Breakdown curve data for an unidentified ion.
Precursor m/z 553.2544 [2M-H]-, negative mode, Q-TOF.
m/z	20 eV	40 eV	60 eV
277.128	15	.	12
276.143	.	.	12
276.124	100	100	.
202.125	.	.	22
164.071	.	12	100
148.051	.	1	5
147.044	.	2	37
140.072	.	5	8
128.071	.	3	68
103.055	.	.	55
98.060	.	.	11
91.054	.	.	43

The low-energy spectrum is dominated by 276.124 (C15H18NO4-), the high-energy spectrum by 164.071 (C9H10NO2-).
Formula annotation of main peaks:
276.124 C15H18NO4-, 202.125 C13H16NO-, 164.071 C9H10NO2-, 147.044 C9H7O2-, 128.071 C6H10NO2-, 103.055 C8H7-, 98.060 C5H8NO-, 91.054 C7H7-
Formula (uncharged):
C15H19NO4
Inferred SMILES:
O=C(NC(Cc1ccccc1)C(=O)O)C1CCOCC1
